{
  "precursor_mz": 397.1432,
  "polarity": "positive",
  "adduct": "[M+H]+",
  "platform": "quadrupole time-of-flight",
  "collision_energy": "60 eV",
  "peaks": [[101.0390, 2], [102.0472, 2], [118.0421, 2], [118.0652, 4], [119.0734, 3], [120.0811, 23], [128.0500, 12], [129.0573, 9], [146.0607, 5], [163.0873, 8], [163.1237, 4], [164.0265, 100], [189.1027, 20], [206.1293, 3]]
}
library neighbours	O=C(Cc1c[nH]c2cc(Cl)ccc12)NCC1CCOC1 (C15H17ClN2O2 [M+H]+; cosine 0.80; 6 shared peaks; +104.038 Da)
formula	C21H21ClN4O2
rdbe	13
smiles	NC(=O)c1ccc(N2CCN(C(=O)Cc3c[nH]c4ccc(Cl)cc34)CC2)cc1
name	4-{4-[2-(5-chloro-1H-indol-3-yl)acetyl]piperazin-1-yl}benzamide
